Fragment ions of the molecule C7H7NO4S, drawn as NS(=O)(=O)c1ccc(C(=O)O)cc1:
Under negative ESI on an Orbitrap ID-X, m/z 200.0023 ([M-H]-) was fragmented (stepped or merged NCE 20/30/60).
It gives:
156.0119:100 C6H6NO2S-
79.9807:52 H2NO2S-
61.9701:22 NOS-
200.0015:11 C7H6NO4S-
63.9619:7 O2S-
